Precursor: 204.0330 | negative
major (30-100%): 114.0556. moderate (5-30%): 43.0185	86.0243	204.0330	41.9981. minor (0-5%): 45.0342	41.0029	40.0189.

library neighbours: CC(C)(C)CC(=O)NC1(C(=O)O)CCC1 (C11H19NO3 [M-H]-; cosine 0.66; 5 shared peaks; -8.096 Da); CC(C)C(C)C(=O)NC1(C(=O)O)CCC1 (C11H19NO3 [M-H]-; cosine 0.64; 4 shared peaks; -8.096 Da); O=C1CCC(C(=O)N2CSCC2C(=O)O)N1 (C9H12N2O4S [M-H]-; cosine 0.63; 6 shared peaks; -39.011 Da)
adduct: [M-H]-
formula: C7H11NO4S
class: Carboxylic acids and derivatives / Amino acids, peptides, and analogues
groups: carboxylic acid, carbamate, thioether
smiles: CCOC(=O)N1CSCC1C(=O)O
name: Telmesteine
instrument: Orbitrap ID-X
collision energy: stepped or merged NCE 15/20/60
